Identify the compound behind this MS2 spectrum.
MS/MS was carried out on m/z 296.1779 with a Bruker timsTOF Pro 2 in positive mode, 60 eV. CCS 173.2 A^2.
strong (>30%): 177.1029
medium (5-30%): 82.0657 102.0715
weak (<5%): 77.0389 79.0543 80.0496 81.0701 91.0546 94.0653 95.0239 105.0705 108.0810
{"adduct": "[M+H]+", "fragments": "102.0715 C5H9FN+; 94.0653 C6H8N+; 82.0657 C5H8N+; 80.0496 C5H6N+", "formula": "C15H22FN3O2", "groups": "amide, alcohol, pyrrolidine, pyrazole", "smiles": "O=C(c1cc(C2CCCCC2)n[nH]1)N1CC(F)CC1CO"}
